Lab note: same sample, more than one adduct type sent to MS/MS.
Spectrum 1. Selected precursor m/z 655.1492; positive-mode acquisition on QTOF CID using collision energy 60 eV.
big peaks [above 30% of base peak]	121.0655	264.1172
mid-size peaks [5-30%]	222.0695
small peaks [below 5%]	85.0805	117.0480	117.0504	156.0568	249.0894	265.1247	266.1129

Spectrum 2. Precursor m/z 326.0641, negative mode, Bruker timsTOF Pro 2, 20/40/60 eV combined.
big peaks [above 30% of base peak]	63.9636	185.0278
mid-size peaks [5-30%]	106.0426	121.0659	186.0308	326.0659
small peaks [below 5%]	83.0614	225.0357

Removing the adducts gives 327.0710 from 655.1492 as [2M+H]+; 327.0714 from 326.0641 as [M-H]-.
Question: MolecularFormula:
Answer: C13H17N3O3S2
Question: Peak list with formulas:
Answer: from the [M-H]- precursor, 185.0278 C8H9O3S-, 121.0659 C8H9O-, 63.9636 O2S-
Question: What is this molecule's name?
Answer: 5-[(3-methoxyphenyl)methanesulfonyl]-N-propyl-1,3,4-thiadiazol-2-amine
Question: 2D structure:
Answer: CCCNc1nnc(S(=O)(=O)Cc2cccc(OC)c2)s1
